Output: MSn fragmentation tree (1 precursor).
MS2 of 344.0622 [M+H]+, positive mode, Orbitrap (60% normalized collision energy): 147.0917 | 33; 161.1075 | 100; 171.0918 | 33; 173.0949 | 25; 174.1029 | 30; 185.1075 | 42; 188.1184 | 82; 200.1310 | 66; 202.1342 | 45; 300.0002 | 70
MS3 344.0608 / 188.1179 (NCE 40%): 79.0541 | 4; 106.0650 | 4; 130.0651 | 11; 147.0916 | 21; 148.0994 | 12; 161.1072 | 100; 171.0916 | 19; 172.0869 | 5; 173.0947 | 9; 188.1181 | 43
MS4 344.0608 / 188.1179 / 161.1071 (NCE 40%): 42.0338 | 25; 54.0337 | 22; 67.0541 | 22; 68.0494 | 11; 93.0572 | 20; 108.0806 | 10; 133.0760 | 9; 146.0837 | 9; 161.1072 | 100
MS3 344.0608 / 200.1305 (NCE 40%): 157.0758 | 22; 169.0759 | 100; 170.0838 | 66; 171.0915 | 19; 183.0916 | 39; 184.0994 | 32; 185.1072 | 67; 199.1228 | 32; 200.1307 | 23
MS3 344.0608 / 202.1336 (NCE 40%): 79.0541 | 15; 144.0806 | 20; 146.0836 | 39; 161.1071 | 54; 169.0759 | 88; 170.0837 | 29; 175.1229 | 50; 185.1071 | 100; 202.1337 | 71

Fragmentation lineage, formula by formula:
C13H19IN3+, minus C2H5I gives C11H14N3+, minus CHN gives C10H13N2+
C13H19IN3+, minus H3IN gives C13H16N2+
C13H19IN3+, minus CH3I gives C12H16N3+
formula	C13H18IN3
smiles	CCC(CC)c1cc(C)nc2c(I)c(C)nn12
